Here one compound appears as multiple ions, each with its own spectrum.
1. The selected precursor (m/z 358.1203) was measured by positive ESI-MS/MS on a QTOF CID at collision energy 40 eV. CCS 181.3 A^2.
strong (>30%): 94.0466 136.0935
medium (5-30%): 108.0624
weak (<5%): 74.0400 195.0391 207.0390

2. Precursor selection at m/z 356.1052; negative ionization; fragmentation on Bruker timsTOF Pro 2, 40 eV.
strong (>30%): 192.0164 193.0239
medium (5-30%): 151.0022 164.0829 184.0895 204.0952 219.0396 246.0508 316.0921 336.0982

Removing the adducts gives 357.1130 from 358.1203 as [M+H]+; 357.1125 from 356.1052 as [M-H]-.
Question: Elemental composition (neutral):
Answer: C16H18F3N3OS
Question: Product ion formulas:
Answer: from the [M+H]+ precursor, 207.0390 C10H8FN2S+; 136.0935 C6H12F2N+; 108.0624 C4H8F2N+; 94.0466 C3H6F2N+; 74.0400 C3H5FN+
Question: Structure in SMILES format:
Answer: CCCN(CC(=O)Nc1nc(-c2ccc(F)cc2)cs1)CC(F)F
